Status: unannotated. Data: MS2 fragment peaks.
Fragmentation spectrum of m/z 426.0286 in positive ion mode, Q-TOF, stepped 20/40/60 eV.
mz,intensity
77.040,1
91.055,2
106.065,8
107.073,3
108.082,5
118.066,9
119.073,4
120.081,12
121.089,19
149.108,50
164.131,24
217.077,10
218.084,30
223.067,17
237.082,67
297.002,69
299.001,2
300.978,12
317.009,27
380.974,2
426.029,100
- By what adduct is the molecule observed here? [M+H]+
- Formula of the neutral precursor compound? C17H17BrFN3O2S
- Which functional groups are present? tertiary amine; aniline nitrogen; nitrile; sulfonamide; benzene ring; aryl fluoride; aryl bromide
- Connectivity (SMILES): Cc1ccc(NS(=O)(=O)c2cc(Br)c(C#N)cc2F)c(CN(C)C)c1
- Exam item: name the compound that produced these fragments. 5-bromo-4-cyano-N-{2-[(dimethylamino)methyl]-4-methylphenyl}-2-fluorobenzene-1-sulfonamide
